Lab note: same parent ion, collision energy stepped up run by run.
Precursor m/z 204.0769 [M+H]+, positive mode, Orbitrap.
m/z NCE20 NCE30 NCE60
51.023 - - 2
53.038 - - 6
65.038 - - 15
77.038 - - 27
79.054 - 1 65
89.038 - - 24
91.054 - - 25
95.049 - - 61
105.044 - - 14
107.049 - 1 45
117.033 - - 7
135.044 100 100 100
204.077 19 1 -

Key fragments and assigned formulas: 135.044 C8H7O2+; 107.049 C7H7O+; 95.049 C6H7O+; 91.054 C7H7+; 89.038 C7H5+; 79.054 C6H7+; 77.038 C6H5+. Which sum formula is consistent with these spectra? C10H9N3O2. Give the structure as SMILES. O=C(O)c1cccc(Cn2cncn2)c1.
